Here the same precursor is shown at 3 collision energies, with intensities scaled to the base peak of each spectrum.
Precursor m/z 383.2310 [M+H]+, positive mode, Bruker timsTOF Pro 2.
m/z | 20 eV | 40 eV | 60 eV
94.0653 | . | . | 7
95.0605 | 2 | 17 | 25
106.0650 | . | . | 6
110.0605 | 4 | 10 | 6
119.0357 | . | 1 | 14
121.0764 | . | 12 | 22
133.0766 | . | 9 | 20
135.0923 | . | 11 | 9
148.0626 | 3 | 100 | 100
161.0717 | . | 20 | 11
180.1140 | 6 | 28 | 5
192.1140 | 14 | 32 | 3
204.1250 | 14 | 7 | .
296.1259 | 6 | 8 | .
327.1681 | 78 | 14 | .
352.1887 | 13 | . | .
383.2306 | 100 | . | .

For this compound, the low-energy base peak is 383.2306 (C19H27N8O+) and the high-energy base peak is 148.0626 (C6H6N5+).
Assign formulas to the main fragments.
352.1887 C18H22N7O+, 327.1681 C15H19N8O+, 204.1250 C10H14N5+, 192.1140 C10H14N3O+, 180.1140 C9H14N3O+, 161.0717 C9H9N2O+, 148.0626 C6H6N5+, 135.0923 C8H11N2+
Candidate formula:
C19H26N8O
Report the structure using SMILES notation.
C1(c2cnn(C)c2)C(CNc2ncnc3c2cnn3C(C)(C)C)CC(=O)N1C
